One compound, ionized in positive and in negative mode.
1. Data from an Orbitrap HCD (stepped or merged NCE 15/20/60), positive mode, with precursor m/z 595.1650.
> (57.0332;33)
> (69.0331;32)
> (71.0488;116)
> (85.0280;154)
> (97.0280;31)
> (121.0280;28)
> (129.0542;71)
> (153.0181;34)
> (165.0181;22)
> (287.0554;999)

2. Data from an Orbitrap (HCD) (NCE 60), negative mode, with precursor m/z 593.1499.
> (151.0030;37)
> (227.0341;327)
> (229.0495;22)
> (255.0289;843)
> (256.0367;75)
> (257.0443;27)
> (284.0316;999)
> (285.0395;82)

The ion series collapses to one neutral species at 594.1577 from 595.1650 as [M+H]+, 594.1572 from 593.1499 as [M-H]-.
Formula: C27H30O15
Fragments: from the [M-H]- precursor, 285.0395 C15H9O6-; 284.0316 C15H8O6-; 256.0367 C14H8O5-; 255.0289 C14H7O5-; 151.0030 C7H3O4-
Class: Phenylpropanoids and polyketides > Flavonoids > Flavonoid glycosides
Np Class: Shikimates and Phenylpropanoids > Flavonoids
Smiles: CC1OC(OC2C(Oc3c(-c4ccc(O)cc4)oc4cc(O)cc(O)c4c3=O)OC(CO)C(O)C2O)C(O)C(O)C1O
Name: kaempferol 3-neohesperidoside
Reported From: Ginkgo biloba, Clitoria ternatea, Allium ursinum, Mallotus metcalfianus and 8 more
